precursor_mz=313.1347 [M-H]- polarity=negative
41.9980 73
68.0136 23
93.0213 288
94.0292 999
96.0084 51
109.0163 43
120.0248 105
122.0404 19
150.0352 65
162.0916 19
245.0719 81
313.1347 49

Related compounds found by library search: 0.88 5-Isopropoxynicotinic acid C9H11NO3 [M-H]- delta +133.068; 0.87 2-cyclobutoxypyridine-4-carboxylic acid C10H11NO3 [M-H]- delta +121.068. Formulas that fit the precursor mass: C21H18N2O (+0.2 ppm), C15H23ClF4 (-1.5 ppm), C18H19FN2O2 (-3.4 ppm); 20 CHNOPSFCl formulas within 5 ppm. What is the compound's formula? C18H19FN2O2. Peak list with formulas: 94.0292 C5H4NO-; 93.0213 C5H3NO-; 41.9980 CNO-. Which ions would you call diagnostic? 41.9980 = cyanate. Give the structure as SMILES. O=C(NCc1ccc(F)cc1)c1ccnc(OC2CCCC2)c1. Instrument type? Orbitrap ID-X. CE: NCE 45%.
